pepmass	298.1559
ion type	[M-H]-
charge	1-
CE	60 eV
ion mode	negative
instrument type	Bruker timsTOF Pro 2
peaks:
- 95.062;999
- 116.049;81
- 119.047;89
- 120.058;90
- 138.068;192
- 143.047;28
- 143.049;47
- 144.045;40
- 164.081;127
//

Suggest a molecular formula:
C17H21N3O2
Proposed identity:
[1-(4,5-dimethyl-1H-pyrazole-3-carbonyl)-3-phenylpyrrolidin-3-yl]methanol
Structural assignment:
c1ccccc1C1(CO)CCN(C(=O)c2n[nH]c(C)c2C)C1
